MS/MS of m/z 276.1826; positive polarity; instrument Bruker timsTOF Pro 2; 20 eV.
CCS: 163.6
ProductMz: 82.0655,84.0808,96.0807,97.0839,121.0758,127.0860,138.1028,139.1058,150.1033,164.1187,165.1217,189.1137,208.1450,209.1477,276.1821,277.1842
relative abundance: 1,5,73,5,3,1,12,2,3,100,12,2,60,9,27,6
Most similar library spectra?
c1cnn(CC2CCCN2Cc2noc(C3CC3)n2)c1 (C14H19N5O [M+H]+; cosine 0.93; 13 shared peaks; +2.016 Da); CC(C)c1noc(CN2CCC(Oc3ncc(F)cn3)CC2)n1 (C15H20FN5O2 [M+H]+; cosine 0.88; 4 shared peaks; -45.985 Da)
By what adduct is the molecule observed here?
[M+H]+
Predicted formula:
C14H21N5O
Major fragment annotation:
208.1450 C11H18N3O+; 164.1187 C9H14N3+; 138.1028 C7H12N3+; 96.0807 C6H10N+; 84.0808 C5H10N+
Candidate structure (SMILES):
CC(C)c1nc(CN2CCCC2Cn2cccn2)no1
